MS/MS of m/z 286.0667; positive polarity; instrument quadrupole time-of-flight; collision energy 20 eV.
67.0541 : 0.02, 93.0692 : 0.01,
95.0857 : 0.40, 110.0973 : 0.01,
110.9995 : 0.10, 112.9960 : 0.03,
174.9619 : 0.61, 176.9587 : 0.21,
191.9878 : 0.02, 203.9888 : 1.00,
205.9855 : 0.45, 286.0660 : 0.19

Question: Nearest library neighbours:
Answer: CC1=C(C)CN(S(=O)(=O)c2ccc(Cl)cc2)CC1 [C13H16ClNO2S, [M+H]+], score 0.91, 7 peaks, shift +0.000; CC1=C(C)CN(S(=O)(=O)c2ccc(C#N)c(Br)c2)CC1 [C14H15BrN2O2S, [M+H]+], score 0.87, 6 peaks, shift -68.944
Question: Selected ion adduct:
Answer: [M+H-H2O]+
Question: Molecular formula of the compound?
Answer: C13H18ClNO3S
Question: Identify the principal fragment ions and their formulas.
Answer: 203.9888 C7H7ClNO2S+, 174.9619 C6H4ClO2S+, 110.9995 C6H4Cl+, 95.0857 C7H11+
Question: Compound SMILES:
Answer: C1CCCC1C(O)CNS(=O)(=O)c1cccc(Cl)c1
